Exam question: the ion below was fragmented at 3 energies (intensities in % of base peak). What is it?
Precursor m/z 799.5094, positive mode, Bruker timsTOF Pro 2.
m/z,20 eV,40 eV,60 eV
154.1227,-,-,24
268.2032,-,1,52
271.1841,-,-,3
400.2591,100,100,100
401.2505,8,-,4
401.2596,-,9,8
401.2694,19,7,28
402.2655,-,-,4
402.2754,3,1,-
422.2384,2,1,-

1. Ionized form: [2M+H]+
2. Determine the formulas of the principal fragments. 400.2591 C23H34N3O3+; 268.2032 C14H26N3O2+; 154.1227 C9H16NO+
3. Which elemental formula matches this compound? C23H33N3O3
4. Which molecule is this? 3-{4-[2-(3-methylphenyl)acetyl]piperazin-1-yl}-1-(oxan-4-yl)piperidin-2-one
5. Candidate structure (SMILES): Cc1cccc(CC(=O)N2CCN(C3CCCN(C4CCOCC4)C3=O)CC2)c1
